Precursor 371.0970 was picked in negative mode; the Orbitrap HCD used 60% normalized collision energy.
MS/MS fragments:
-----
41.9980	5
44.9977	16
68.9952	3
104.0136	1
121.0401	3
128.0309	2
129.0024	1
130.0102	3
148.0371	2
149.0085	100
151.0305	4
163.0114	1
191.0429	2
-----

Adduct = [M+HCOO]-
Neutral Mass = 326.0991
Fragments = 121.0401 C6H5N2O-; 41.9980 CNO-
Diagnostic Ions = 41.9980 = cyanate
Formula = C14H13F3N4O2
Smiles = c1(CNC(=O)C(C)n2nc(C(F)(F)F)ccc2=O)ccncc1
